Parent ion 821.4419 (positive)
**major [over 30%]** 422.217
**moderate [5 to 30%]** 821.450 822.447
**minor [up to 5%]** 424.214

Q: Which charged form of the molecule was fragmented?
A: [2M+Na]+
Q: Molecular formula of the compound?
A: C21H29N5O3
Q: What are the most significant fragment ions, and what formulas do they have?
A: 422.217 C21H29N5NaO3+
Q: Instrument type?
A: Bruker timsTOF Pro 2
Q: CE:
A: 20 eV
Q: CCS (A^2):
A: 291.0
